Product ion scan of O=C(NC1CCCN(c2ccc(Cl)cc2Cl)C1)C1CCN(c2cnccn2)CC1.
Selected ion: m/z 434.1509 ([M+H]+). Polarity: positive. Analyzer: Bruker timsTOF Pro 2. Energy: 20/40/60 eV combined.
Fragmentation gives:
large (> 30 %): [434.152 228.035]
medium (5–30 %): [190.098 108.056 162.103 171.972 273.172 134.072]
small (≤ 5 %): [200.003 173.988 172.088 185.988]
CCS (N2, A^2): 203.7
